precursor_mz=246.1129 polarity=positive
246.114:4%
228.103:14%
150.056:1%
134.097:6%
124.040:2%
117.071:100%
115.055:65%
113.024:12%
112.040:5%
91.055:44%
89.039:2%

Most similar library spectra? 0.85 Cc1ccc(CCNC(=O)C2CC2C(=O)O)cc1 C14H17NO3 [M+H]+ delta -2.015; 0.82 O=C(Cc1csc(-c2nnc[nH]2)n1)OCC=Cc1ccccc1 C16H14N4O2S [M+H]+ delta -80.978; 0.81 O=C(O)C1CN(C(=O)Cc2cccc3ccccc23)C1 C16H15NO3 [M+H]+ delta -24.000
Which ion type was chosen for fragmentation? [M+H]+
Empirical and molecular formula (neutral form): C14H15NO3
What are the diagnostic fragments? 91.055 = benzyl/tropylium
RDB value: 8
Structural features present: carboxylic acid, amide, benzene ring
SMILES: c1cccc2c1C(CNC(=O)C1CC1C(=O)O)C2
Instrument: Bruker timsTOF Pro 2
Energy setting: stepped 20/40/60 eV
Collision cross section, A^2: 157.1
